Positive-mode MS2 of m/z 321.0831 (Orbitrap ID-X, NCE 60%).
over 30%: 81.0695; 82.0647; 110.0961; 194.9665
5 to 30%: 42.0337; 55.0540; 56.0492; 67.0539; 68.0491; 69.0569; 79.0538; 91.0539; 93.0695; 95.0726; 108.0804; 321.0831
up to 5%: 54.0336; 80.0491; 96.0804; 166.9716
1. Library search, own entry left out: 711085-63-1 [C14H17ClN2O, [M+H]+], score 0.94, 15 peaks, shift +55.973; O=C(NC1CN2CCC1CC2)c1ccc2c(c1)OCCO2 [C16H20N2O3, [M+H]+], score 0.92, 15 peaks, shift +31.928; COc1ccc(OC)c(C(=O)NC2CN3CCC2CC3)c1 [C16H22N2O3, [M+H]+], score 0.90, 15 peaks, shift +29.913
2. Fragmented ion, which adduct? [M+H]+
3. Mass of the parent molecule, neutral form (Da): 320.0750
4. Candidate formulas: C12H18FN2O3PS (-0.5 ppm), C16H17ClN2OS (+2.5 ppm), C12H16O10 (+4.6 ppm), C7H13F4N6O2P (-4.8 ppm); 41 CHNOPSFCl formulas within 5 ppm
5. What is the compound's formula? C16H17ClN2OS
6. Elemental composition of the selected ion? C16H18ClN2OS+
7. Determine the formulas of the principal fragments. 194.9665 C9H4ClOS+; 110.0961 C7H12N+; 82.0647 C5H8N+
8. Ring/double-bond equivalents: 9
9. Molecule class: Benzothiophenes / 1-benzothiophenes
10. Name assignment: Encenicline
11. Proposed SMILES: O=C(NC1CN2CCC1CC2)c1cc2cccc(Cl)c2s1
